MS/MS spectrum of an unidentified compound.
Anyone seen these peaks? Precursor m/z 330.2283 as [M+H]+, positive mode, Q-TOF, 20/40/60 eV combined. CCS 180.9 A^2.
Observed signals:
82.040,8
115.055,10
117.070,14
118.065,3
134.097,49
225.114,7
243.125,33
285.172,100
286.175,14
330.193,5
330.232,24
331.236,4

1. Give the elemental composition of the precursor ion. C18H28N5O+
2. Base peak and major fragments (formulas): 285.172 C16H21N4O+; 243.125 C13H15N4O+; 225.114 C13H13N4+; 134.097 C9H12N+; 117.070 C9H9+; 115.055 C9H7+; 82.040 C3H4N3+
3. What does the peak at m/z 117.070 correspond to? C9H9+
4. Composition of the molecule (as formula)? C18H27N5O
5. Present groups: amide; tertiary amine; benzene ring
6. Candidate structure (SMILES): Cc1ccc(C(CNC(=O)Cc2nncn2C(C)C)N(C)C)cc1
